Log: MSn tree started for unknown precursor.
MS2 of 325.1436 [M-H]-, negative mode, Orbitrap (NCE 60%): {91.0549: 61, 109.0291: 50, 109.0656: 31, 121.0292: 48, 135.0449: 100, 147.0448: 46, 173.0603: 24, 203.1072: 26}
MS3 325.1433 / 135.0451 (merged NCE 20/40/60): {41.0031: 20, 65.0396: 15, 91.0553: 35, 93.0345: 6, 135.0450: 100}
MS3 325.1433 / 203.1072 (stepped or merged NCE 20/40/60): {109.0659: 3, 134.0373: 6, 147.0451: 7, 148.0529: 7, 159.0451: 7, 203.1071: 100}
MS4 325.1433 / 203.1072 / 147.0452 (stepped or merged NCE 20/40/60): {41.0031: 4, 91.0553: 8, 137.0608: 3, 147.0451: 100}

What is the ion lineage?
C20H21O4-, minus C12H14O2 gives C8H7O2-
C20H21O4-, minus C7H6O2 gives C13H15O2-, minus C4H8 gives C9H7O2-
Formula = C20H22O4
Class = Isoflavonoids / Isoflavans
Smiles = CC(C)=CCc1c(O)ccc2c1OCC(c1ccc(O)cc1O)C2
Name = Preglabridin
